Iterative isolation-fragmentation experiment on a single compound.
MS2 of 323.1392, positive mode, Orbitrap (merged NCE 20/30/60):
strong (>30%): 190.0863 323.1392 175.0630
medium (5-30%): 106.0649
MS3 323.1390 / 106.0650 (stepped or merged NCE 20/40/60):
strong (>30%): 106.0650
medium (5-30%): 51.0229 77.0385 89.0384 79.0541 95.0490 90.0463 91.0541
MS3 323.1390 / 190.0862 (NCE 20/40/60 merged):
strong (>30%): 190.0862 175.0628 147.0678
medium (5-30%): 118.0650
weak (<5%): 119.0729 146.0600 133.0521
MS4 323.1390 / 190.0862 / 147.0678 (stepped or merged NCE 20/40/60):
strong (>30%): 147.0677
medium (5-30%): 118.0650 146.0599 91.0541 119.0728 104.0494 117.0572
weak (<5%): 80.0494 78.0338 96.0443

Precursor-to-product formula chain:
C19H19N2O3+, minus C12H11NO3 gives C7H8N+
C19H19N2O3+, minus C8H7NO gives C11H12NO2+, minus C2H3O gives C9H9NO+
Q: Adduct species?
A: [M+H]+
Q: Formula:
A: C19H18N2O3
Q: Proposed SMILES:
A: c1ccc(NC(=O)Cn2c(C)cc(=O)c3cccc(OC)c32)cc1
